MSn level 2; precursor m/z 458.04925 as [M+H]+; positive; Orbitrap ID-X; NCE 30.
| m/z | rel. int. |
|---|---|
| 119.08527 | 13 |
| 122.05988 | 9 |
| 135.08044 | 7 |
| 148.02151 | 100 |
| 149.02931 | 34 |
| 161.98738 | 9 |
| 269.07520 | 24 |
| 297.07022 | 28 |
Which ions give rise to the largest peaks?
269.07520 C15H13N2OS+; 161.98738 C6H6Cl2N+; 149.02931 C8H7NS+; 148.02151 C8H6NS+; 122.05988 C7H8NO+
State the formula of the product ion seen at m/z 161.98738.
C6H6Cl2N+
Identify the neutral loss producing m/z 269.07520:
C7H5Cl2NO
Provide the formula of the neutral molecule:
C22H17Cl2N3O2S
Annotated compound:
diflapolin
Structural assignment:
Cc1cc(OCc2nc3ccccc3s2)ccc1NC(=O)Nc1ccc(Cl)c(Cl)c1
